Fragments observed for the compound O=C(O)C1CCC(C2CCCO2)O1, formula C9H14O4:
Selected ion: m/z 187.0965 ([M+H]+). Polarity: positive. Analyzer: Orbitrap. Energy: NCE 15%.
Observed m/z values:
over 30%: 97.064 [C6H9O+]; 141.091 [C8H13O2+]; 187.096 [C9H15O4+]. 5 to 30%: 95.085 [C7H11+]; 123.080 [C8H11O+]; 169.086 [C9H13O3+].
